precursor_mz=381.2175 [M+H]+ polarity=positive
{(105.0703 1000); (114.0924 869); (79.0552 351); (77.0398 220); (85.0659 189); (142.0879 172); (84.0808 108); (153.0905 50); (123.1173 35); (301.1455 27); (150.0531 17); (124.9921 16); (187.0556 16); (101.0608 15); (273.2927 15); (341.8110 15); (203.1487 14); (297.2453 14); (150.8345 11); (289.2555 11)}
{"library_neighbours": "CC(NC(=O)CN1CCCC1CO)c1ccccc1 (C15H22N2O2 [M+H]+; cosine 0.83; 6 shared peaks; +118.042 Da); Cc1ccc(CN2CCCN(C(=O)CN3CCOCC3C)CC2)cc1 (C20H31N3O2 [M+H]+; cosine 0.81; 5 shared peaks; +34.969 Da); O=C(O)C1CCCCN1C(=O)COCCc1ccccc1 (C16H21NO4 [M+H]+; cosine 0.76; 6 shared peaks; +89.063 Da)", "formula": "C23H28N2O3", "precursor_ion": "C23H29N2O3+", "fragments": "142.0879 C7H12NO2+; 114.0924 C6H12NO+; 105.0703 C8H9+; 85.0659 C5H9O+; 84.0808 C5H10N+; 79.0552 C6H7+; 77.0398 C6H5+", "diagnostic_ions": "77.0398 = phenyl", "smiles": "CC(c1ccccc1)N(Cc1ccccc1)C(=O)CN1CCCCC(O)C1=O", "name": "N-benzyl-2-(3-hydroxy-2-oxoazepan-1-yl)-N-[(1R)-1-phenylethyl]acetamide", "instrument": "Bruker timsTOF Pro 2", "collision_energy": "60 eV", "ccs": "282.9"}
